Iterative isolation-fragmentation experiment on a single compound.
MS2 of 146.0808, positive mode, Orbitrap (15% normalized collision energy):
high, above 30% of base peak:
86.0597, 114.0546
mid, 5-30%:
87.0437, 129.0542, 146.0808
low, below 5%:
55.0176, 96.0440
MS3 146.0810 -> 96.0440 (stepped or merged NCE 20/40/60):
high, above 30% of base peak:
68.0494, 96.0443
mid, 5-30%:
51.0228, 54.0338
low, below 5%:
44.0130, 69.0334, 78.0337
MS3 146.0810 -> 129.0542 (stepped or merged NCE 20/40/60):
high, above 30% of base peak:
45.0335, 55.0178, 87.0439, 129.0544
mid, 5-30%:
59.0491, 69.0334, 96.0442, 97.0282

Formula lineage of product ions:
C6H12NO3+ -(CH6O2)-> C5H6NO+
C6H12NO3+ -(H3N)-> C6H9O3+
Adduct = [M+H]+
Formula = C6H11NO3
Class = Amino acids, peptides, and analogues
Name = Methyl aminolevulinate
Smiles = COC(=O)CCC(=O)CN
